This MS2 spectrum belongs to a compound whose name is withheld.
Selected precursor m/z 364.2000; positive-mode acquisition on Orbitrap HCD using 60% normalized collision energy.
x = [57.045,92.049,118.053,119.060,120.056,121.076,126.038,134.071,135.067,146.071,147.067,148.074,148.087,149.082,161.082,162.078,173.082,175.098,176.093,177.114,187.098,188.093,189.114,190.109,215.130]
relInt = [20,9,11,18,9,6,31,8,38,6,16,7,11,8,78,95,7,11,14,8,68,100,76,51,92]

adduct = [M+H]+
neutral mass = 363.1920
fragments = 215.130 C12H15N4+, 189.114 C10H13N4+, 188.093 C9H10N5+, 162.078 C7H8N5+, 161.082 C8H9N4+
formula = C18H21N9
smiles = Cc1cc2c(N3CCCN(c4ccc5nnc(C)n5n4)CC3)nccn2n1
